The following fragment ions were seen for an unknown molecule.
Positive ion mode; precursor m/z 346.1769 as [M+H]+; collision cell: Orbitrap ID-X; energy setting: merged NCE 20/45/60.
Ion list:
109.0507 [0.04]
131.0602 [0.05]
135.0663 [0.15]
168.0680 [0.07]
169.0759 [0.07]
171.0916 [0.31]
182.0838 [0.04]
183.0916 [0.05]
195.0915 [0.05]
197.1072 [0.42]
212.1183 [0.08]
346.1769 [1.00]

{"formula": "C19H19N7", "smiles": "Cc1nnc2c(N3CCC(c4ccc5cccnc5n4)CC3)nccn12", "name": "2-(1-{3-methyl-[1,2,4]triazolo[4,3-a]pyrazin-8-yl}piperidin-4-yl)-1,8-naphthyridine"}
